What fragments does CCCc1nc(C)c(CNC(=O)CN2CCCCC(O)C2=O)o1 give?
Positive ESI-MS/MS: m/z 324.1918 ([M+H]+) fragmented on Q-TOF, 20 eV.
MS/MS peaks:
114.0918: 3 [C6H12NO+]
126.0917: 3 [C7H12NO+]
138.0918: 100 [C8H12NO+]
142.0869: 13 [C7H12NO2+]
170.0815: 40 [C8H12NO3+]
324.1923: 9 [C16H26N3O4+]
Ion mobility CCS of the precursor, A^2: 172.3
